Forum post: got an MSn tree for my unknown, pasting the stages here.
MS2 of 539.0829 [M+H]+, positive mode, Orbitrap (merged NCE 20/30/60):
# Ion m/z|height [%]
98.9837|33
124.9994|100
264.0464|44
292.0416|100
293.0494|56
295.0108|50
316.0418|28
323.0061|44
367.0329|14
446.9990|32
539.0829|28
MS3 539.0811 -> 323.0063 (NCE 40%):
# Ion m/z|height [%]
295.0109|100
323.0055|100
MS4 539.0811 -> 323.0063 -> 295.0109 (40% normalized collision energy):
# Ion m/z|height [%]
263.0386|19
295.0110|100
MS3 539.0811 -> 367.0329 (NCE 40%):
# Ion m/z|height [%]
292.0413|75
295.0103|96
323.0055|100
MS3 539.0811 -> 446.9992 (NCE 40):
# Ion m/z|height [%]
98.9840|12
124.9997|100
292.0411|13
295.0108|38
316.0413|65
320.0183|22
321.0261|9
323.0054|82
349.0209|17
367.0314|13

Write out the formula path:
C21H24N4O7PS2+ -(C4H12O2)-> C17H12N4O5PS2+
formula	C21H23N4O7PS2
class	Benzodiazines
smiles	CC(C)(C)S(=O)(=O)c1cc2c(Nc3ccc4scnc4c3)ncnc2cc1OCCOP(=O)(O)O
